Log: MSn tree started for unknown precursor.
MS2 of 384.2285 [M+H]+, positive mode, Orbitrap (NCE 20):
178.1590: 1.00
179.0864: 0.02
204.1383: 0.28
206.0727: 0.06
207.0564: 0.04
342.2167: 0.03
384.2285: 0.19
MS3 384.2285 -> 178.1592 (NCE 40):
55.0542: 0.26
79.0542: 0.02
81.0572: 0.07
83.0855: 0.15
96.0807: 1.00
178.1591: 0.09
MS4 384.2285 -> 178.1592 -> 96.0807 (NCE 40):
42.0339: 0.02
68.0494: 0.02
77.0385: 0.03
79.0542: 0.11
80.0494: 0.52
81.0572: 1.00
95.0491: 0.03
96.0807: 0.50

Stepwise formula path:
C22H30N3O3+ -(C10H10N2O3)-> C12H20N+ -(C6H10)-> C6H10N+
1. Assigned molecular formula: C22H29N3O3
2. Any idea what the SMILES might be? COc1cc(NC(=O)c2cc(C)n(C3CCCCC3)c2C)ccc1NC(C)=O
3. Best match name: 1-cyclohexyl-N-(4-acetamido-3-methoxyphenyl)-2,5-dimethyl-1H-pyrrole-3-carboxamide
